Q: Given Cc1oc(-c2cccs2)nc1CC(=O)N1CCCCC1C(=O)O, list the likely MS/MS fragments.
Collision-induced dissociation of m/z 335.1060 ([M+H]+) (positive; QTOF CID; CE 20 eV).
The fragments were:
|mz|I(rel)|
|:-:|:-:|
|84.0810|250|
|130.0870|92|
|178.0329|97|
|206.0281|45|
|224.0383|62|
|289.1013|999|
|317.0960|224|
|335.1066|552|
CCS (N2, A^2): 179.2
